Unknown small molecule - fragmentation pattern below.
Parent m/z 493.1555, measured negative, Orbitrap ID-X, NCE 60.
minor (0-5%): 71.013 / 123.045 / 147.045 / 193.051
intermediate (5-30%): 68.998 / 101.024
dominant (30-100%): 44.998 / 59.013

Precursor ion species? [M+HCOO]-
Give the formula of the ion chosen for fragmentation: C20H29O14-
Exercise: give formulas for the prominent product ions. 101.024 C4H5O3-; 68.998 C3HO2-; 59.013 C2H3O2-; 44.998 CHO2-
Formula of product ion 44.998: CHO2-
Any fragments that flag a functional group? 59.013 = acetate or sugar cross-ring ion
State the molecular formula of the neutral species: C19H28O12
What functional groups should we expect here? ester; alcohol; methoxy; glycoside
Best-matching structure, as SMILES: COC(=O)C1=COC(OC2OC(CO)C(O)C(O)C2O)C2C1C(O)CC2(C)OC(C)=O
Proper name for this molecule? 8-O-Acetyl shanzhiside methyl ester
